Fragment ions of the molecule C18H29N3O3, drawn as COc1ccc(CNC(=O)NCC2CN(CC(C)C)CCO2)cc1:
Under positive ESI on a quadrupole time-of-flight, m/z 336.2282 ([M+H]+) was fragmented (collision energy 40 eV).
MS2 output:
m/z 121.0656; 100.0 (C8H9O+) | 156.1393; 28.8 (C9H18NO+) | 199.1446; 21.4 (C10H19N2O2+) | 173.1656; 12.9 (C9H21N2O+) | 130.1233; 9.1 (C7H16NO+) | 143.0824; 8.9 (C6H11N2O2+) | 100.0763; 5.8 (C5H10NO+) | 98.0606; 5.5 (C5H8NO+) | 154.1235; 3.6 (C9H16NO+) | 144.1389; 3.5 (C8H18NO+) | 88.0759; 3.1 (C4H10NO+) | 77.0386; 2.9 (C6H5+).
CCS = 179.8
